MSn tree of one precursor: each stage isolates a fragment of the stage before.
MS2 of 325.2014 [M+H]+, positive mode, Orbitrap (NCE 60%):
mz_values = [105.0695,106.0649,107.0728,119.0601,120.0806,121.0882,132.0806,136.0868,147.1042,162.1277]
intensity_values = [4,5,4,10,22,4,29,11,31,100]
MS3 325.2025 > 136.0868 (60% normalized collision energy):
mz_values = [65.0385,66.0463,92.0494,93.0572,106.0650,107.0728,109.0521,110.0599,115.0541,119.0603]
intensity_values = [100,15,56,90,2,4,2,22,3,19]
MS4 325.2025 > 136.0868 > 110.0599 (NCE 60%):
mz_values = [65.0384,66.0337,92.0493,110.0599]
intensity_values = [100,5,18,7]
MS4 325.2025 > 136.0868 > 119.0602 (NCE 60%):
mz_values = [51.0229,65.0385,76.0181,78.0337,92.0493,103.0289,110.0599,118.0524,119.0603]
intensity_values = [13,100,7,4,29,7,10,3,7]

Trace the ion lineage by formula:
C19H25N4O+ -(C12H15NO)-> C7H10N3+ -(H3N)-> C7H7N2+
Neutral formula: C19H24N4O. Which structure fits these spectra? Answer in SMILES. CCC(Nc1ccc(C)cc1C)C(=O)NN=Cc1cccc(C)n1.
